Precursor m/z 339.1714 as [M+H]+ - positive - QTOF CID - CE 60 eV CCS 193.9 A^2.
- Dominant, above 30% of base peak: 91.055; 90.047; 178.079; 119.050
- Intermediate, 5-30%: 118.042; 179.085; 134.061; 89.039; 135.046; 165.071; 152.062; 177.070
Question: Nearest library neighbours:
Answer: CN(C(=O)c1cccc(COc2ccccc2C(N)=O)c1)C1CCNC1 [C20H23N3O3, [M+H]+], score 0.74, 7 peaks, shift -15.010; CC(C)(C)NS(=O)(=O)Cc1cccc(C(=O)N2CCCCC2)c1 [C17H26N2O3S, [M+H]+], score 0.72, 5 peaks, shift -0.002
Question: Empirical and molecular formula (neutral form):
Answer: C20H22N2O3
Question: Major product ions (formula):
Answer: 134.061 C8H8NO+, 119.050 C8H7O+, 118.042 C8H6O+, 91.055 C7H7+, 90.047 C7H6+
Question: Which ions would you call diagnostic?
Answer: 91.055 = benzyl/tropylium
Question: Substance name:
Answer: (2S)-2-phenyl-2-({3-[(pyrrolidin-1-yl)methyl]phenyl}formamido)acetic acid
Question: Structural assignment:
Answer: O=C(NC(C(=O)O)c1ccccc1)c1cccc(CN2CCCC2)c1
